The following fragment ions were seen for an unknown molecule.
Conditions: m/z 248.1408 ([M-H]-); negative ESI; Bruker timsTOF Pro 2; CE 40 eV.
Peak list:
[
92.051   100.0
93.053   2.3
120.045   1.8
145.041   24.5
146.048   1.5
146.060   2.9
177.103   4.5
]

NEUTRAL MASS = 249.1477
FORMULA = C13H19N3O2
GROUPS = amide; primary amine; benzene ring
SMILES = CCCNC(=O)c1ccccc1NC(=O)C(C)N
